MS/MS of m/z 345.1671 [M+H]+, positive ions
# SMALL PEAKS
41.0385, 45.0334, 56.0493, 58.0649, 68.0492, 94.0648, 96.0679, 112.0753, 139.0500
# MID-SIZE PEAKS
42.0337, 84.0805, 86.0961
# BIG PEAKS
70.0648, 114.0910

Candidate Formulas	C18H23F3O3 (-0.3 ppm), C16H20N6O3 (+0.4 ppm), C14H22F2N6S (+1.0 ppm), C21H22F2O2 (+3.0 ppm); 31 CHNOPSFCl formulas within 5 ppm
Formula	C16H20N6O3
Smiles	NC(=O)c1ccc(C(=O)Nc2cnn(CCN3CCOCC3)c2)nc1
Instrument	Orbitrap ID-X
Collision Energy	NCE 60
